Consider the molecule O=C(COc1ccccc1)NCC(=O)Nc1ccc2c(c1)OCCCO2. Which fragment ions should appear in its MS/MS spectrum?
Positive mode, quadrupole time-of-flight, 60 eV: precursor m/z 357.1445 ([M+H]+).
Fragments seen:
**dominant (above 30% of base peak)** 77.0387 [C6H5+],79.0545 [C6H7+],80.0495 [C5H6N+],107.0495 [C7H7O+],108.0448 [C6H6NO+],166.0867 [C9H12NO2+]
**intermediate (5-30%)** 91.0543 [C7H7+],96.0449 [C5H6NO+],97.0519 [C5H7NO+],107.0128 [C6H3O2+],109.0526 [C6H7NO+],121.0657 [C8H9O+],125.0465,178.0871 [C10H12NO2+]
**minor (below 5%)** 79.0173 [C5H3O+],92.0487 [C6H6N+],121.0302 [C7H5O2+],137.0466,138.0536 [C7H8NO2+],150.0545 [C8H8NO2+]
Collision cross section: 190.6
